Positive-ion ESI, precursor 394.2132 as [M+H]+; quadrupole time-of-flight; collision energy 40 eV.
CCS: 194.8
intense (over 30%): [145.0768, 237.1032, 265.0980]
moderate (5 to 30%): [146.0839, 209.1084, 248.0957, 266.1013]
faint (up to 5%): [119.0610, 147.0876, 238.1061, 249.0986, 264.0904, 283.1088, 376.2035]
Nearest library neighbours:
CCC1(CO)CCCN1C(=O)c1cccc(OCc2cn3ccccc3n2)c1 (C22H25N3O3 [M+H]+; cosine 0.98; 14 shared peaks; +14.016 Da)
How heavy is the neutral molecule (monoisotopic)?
393.2052
Which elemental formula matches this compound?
C23H27N3O3
Give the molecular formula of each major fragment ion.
265.0980 C16H13N2O2+, 248.0957 C16H12N2O+, 237.1032 C15H13N2O+, 209.1084 C14H13N2+, 145.0768 C9H9N2+
Annotated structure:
Cc1ccc2nc(COc3cccc(C(=O)N4CCCC4C(C)(C)O)c3)cn2c1
Best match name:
2-{1-[3-({6-methylimidazo[1,2-a]pyridin-2-yl}methoxy)benzoyl]pyrrolidin-2-yl}propan-2-ol
